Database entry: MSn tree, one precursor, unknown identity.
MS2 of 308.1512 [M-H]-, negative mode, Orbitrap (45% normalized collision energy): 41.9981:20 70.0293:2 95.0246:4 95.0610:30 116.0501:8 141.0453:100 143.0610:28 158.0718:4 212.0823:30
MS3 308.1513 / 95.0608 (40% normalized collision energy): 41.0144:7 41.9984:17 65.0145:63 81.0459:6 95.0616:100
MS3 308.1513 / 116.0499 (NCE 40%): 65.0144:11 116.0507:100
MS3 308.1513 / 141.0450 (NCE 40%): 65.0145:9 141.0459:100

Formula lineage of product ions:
C17H18N5O-, minus C12H11N3O gives C5H7N2-
C17H18N5O-, minus C9H12N4O gives C8H6N-
C17H18N5O-, minus C8H13N3O gives C9H5N2-
Formula: C17H19N5O
Smiles: Cc1cc(C)n(CCC(=O)NN=Cc2c[nH]c3ccccc23)n1
